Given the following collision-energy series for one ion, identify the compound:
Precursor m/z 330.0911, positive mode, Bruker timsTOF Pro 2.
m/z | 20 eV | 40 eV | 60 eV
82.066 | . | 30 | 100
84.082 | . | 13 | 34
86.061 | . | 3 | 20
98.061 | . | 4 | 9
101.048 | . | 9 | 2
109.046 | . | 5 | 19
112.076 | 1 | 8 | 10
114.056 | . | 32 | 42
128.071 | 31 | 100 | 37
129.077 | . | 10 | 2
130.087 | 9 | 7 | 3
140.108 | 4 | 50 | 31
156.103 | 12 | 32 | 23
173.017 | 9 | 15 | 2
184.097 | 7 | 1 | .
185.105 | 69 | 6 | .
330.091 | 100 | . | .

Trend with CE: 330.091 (C15H18ClFNO4+) dominant early, 82.066 (C5H8N+) dominant late.
Q: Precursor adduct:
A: [M+H]+
Q: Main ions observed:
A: 185.105 C9H15NO3+, 173.017 C8H7ClFO+, 156.103 C8H14NO2+, 140.108 C8H14NO+, 128.071 C6H10NO2+, 114.056 C5H8NO2+, 112.076 C6H10NO+, 109.046 C7H6F+
Q: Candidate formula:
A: C15H17ClFNO4
Q: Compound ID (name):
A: 1-[2-(2-chloro-4-fluorophenoxy)propanoyl]piperidine-4-carboxylic acid
Q: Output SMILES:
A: CC(Oc1ccc(F)cc1Cl)C(=O)N1CCC(C(=O)O)CC1
